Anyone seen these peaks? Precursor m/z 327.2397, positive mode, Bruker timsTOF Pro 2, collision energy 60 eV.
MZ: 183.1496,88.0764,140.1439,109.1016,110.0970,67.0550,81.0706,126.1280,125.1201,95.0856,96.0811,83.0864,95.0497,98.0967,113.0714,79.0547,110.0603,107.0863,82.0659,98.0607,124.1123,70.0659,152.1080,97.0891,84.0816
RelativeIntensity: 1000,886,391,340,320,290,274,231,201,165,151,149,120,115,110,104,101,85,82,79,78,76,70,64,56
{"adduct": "[M+H]+", "candidate_formulas": "C16H30N4O3 (+1.9 ppm), C16H30F4N2 (-6.4 ppm), C9H27FN10O2 (+6.7 ppm), C16H33ClF2N2 (+7.3 ppm), C11H28F2N8O (-9.2 ppm); 12 CHNOPSFCl formulas within 10 ppm", "formula": "C16H30N4O3", "fragments": "183.1496 C10H19N2O+, 140.1439 C9H18N+, 88.0764 C4H10NO+", "smiles": "COCCN1CN(C(=O)NCC2N(C)CCCC2(C)C)CC1=O"}
